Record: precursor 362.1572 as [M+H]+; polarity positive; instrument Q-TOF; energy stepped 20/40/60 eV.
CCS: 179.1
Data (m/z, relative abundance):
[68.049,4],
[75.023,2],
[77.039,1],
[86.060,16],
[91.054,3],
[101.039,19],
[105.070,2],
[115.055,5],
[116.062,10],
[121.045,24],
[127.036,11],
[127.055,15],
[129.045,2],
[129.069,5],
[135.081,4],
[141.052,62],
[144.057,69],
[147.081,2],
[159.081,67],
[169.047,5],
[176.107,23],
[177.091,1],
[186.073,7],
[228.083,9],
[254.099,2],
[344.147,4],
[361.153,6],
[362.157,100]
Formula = C20H21F2NO3
Groups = amide, alcohol, methoxy, benzene ring, pyrrolidine, aryl fluoride
Smiles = COc1cccc(C2CC(O)CN2C(=O)CCc2cc(F)ccc2F)c1
